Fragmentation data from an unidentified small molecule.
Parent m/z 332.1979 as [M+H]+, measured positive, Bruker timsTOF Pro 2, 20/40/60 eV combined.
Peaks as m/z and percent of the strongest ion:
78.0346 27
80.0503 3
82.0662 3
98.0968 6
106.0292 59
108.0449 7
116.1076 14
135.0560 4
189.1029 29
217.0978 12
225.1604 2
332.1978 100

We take [M+H]+, so the intact neutral weighs 332.1979 - 1.0073 = 331.1906 Da.
Only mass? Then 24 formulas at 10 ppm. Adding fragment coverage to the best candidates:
C11H25N9OS +1.0 ppm, 54%
C18H25N3O3 +3.1 ppm, 80%
C12H26N7O2P +6.2 ppm, 73%
C11H22FN9O2 +7.8 ppm, 63%
Fragment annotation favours C18H25N3O3, with a +3.1 ppm error and RDBE of 8.
Subformula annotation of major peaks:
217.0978 C12H13N2O2+, loss of C6H13NO
189.1029 C11H13N2O+, loss of C7H13NO2
116.1076 C6H14NO+, loss of C12H12N2O2
106.0292 C6H4NO+, loss of C12H22N2O2
78.0346 C5H4N+, loss of C13H22N2O3
Fragment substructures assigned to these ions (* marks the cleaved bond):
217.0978 *C(=O)C1CCN(C(=O)c2cccnc2)CC1
189.1029 *C1CCN(C(=O)c2cccnc2)CC1
116.1076 *N1CC(C)OC(C)C1
106.0292 *C(=O)c1cccnc1
Structure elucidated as CC1CN(C(=O)C2CCN(C(=O)c3cccnc3)CC2)CC(C)O1; its formula is C18H25N3O3.
